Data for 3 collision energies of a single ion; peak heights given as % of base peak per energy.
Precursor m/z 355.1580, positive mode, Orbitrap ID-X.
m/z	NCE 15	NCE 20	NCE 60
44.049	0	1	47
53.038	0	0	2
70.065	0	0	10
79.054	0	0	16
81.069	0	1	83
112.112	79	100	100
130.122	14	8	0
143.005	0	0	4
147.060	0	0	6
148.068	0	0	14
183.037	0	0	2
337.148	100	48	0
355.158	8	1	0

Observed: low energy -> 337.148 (C18H23ClFN2O+) base peak; high energy -> 112.112 (C7H14N+) base peak.
Anyone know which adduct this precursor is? [M+H]+
Main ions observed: 337.148 C18H23ClFN2O+, 148.068 C10H9F+, 112.112 C7H14N+, 81.069 C6H9+, 79.054 C6H7+, 44.049 C2H6N+
Elemental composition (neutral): C18H24ClFN2O2
Structure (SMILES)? CN(CC1(O)CCCC1)C(=O)NC1CC(c2ccc(F)c(Cl)c2)C1
